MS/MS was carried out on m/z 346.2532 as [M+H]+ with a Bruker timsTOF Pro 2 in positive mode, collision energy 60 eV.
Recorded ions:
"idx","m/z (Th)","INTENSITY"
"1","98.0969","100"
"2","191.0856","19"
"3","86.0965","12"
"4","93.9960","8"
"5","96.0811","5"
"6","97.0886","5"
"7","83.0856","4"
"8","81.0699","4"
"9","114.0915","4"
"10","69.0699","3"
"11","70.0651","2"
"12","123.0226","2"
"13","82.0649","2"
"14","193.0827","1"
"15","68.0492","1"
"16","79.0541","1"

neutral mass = 345.2450
precursor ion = C17H36N3O2S+
formula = C17H35N3O2S
groups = tertiary amine, sulfonamide, piperidine
name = N-cyclohexyl-4-[(diethylamino)methyl]-N-methylpiperidine-1-sulfonamide
smiles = CCN(CC)CC1CCN(S(=O)(=O)N(C)C2CCCCC2)CC1
